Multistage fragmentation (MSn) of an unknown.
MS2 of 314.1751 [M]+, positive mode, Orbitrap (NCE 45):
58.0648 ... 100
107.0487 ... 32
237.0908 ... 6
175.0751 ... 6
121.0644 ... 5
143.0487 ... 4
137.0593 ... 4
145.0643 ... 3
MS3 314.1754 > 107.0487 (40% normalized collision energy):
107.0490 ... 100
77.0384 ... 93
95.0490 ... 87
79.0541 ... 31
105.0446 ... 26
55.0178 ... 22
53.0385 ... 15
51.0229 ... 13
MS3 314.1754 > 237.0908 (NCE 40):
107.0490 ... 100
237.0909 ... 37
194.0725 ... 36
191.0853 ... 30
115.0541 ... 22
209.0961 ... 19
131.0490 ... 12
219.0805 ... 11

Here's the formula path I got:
C19H24NO3+ -(C12H17NO2)-> C7H7O+
C19H24NO3+ -(C3H11NO)-> C16H13O2+
FORMULA: C19H24NO3+
CLASS: Organoheterocyclic compounds / Isoquinolines and derivatives
NP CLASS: Alkaloids / Tyrosine alkaloids
NAME: Lotusine
SMILES: COc1cc2c(cc1O)CC[N+](C)(C)C2Cc1ccc(O)cc1
REPORTED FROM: Nelumbo nucifera, Magnolia officinalis
